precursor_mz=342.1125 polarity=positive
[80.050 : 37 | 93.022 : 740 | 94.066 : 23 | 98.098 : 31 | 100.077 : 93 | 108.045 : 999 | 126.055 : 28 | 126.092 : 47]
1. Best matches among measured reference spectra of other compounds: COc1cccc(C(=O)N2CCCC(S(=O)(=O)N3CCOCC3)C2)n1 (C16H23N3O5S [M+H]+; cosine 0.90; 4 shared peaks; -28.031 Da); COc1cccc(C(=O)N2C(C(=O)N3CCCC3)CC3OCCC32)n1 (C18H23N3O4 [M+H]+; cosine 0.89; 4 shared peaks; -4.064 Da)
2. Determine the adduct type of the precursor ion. [M+H]+
3. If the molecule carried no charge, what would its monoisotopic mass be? 341.1045
4. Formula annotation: C14H19N3O5S
5. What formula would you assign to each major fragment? 108.045 C6H6NO+; 93.022 C5H3NO+; 80.050 C5H6N+
6. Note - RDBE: 7
7. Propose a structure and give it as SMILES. COc1cccc(C(=O)N2CC(S(=O)(=O)N3CCOCC3)C2)n1
8. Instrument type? Bruker timsTOF Pro 2
9. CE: 60 eV
10. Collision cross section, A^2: 179.5
